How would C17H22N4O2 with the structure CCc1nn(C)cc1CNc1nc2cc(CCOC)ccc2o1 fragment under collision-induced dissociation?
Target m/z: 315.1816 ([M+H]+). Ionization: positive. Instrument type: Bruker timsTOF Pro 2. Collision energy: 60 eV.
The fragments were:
80.0498 = 45 C5H6N+
81.0582 = 29
82.0658 = 81
94.0658 = 25 C6H8N+
95.0613 = 197 C5H7N2+
96.0812 = 21
97.0767 = 35 C5H9N2+
107.0608 = 24 C6H7N2+
108.0688 = 61 C6H8N2+
123.0924 = 999 C7H11N2+
CCS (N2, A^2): 179.0
